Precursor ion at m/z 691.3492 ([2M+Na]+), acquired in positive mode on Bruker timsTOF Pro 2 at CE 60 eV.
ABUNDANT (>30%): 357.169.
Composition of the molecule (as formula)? C20H22N4O.
